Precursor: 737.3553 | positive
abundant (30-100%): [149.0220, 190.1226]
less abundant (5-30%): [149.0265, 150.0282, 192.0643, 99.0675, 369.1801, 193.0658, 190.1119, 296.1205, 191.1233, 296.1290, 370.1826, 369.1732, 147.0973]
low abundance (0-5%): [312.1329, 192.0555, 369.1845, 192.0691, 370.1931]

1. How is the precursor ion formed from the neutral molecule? [2M+H]+
2. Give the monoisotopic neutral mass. 368.1736
3. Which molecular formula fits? C21H24N2O4
4. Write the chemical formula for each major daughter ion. 369.1801 C21H25N2O4+, 296.1290 C18H18NO3+, 192.0643 C10H10NO3+, 190.1226 C12H16NO+, 190.1119 C11H14N2O+, 149.0220 C8H5O3+
5. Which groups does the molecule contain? carboxylic acid; amide; tertiary amine; benzene ring; morpholine
6. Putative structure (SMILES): CN(CC1OCCN(C)C1c1ccccc1)C(=O)c1cccc(C(=O)O)c1
7. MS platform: Bruker timsTOF Pro 2
8. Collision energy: 60 eV
9. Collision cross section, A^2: 266.4
